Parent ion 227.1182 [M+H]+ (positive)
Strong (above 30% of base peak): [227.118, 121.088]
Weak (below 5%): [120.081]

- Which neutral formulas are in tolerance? C6H16ClFN6 (+0.1 ppm), C14H14N2O (+1.4 ppm), C11H15FN2O2 (-3.7 ppm), C6H18N4O3S (+4.3 ppm)
- What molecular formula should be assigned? C14H14N2O
- Assigned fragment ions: 121.088 C8H11N+
- What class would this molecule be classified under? Organic oxygen compounds > Organooxygen compounds > Carbonyl compounds
- Connectivity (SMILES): c1ncccc1C(=O)C(C)(C)c1cccnc1
- Exam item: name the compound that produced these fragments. metyrapone
- MS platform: Orbitrap ID-X
- Which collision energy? 20% (normalized)
